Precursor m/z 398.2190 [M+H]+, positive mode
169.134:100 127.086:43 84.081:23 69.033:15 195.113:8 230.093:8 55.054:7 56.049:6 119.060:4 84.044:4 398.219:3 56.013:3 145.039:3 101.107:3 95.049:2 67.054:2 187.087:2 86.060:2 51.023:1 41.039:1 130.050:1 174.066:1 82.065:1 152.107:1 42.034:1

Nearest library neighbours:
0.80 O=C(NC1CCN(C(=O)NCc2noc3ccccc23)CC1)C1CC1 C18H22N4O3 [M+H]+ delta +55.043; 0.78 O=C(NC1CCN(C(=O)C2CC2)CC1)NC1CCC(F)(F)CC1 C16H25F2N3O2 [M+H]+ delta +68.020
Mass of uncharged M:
397.2114
Formulas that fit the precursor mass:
C13H29ClFN9O2 (+0.1 ppm), C21H27N5O3 (+0.8 ppm), C18H31ClF3N3O (+2.4 ppm), C16H28ClN9O (+3.0 ppm), C20H32ClN3O3 (-3.8 ppm); 27 CHNOPSFCl formulas within 5 ppm
Molecular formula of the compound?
C21H27N5O3
Fragment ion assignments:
195.113 C10H15N2O2+; 169.134 C9H17N2O+; 127.086 C6H11N2O+; 84.081 C5H10N+; 69.033 C4H5O+
Unsaturation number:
11
Groups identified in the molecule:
amide, urea, benzene ring, piperidine
Inferred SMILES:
CC(CNC(=O)N1CCC(NC(=O)C2CC2)CC1)c1nc(-c2ccccc2)no1
Which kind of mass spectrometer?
Orbitrap ID-X, MSn scans merged into one pseudo-MS2
Which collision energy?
stepped or merged NCE 20/30/40/60
